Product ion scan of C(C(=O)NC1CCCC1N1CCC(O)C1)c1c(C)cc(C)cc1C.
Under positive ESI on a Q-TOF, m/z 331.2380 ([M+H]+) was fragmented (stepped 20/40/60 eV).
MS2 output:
<peaks>
  <p mz="84.081" abundance="20" ann="C5H10N+"/>
  <p mz="91.055" abundance="2" ann="C7H7+"/>
  <p mz="105.070" abundance="6" ann="C8H9+"/>
  <p mz="133.102" abundance="100" ann="C10H13+"/>
  <p mz="154.123" abundance="4" ann="C9H16NO+"/>
  <p mz="178.123" abundance="10" ann="C11H16NO+"/>
  <p mz="244.170" abundance="60" ann="C16H22NO+"/>
  <p mz="331.239" abundance="69" ann="C20H31N2O2+"/>
</peaks>
Collision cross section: 185.4
